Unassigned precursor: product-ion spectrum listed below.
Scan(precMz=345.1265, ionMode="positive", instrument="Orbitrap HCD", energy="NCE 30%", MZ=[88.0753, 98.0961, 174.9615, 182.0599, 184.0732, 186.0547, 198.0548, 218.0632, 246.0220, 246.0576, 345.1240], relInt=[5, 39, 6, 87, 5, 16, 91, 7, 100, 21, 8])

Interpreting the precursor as [M+H]+ gives M = 345.1265 - 1.0073, i.e. 344.1192 Da.
With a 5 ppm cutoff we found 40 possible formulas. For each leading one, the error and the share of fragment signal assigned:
C18H20N2O3S -0.7 ppm, 97%
C9H22FN6O3PS -1.0 ppm, 100%
C10H22ClFN6O2S -1.5 ppm, 93%
Tie-break: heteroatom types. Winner C18H20N2O3S (-0.7 ppm, RDBE 10); runner-up C9H22FN6O3PS needs more element kinds.
Explained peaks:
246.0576 C13H12NO2S+, loss of C5H9NO
246.0220 C12H8NO3S+, loss of C6H13N
218.0632 C12H12NOS+, loss of C6H9NO2
182.0599 C12H8NO+, loss of C6H13NO2S
98.0961 C6H12N+, loss of C12H9NO3S
Bond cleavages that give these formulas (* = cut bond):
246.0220 *S(=O)(=O)c1ccc2c3c(cccc13)C(=O)N2C
182.0599 *c1ccc2c3c(cccc13)C(=O)N2C
98.0961 *N1CCCCCC1
The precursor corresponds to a C18H20N2O3S species with structure CN1C(=O)c2cccc3c(S(=O)(=O)N4CCCCCC4)ccc1c23.
